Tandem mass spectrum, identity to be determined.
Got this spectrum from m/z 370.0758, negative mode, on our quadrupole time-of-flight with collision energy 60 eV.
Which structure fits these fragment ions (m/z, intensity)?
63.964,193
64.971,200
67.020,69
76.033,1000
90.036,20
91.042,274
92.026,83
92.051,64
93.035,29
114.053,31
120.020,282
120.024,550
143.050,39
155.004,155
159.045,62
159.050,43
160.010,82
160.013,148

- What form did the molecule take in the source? [M-H]-
- Calculated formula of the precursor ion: C19H16NO5S-
- Looking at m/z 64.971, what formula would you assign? HO2S-
- Identify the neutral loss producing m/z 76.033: C13H12NO5S
- From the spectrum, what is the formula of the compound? C19H17NO5S
- How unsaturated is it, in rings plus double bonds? 12
- Translate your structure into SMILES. c1cccc(COC(=O)c2cccc(S(=O)(=O)NCc3ccco3)c2)c1
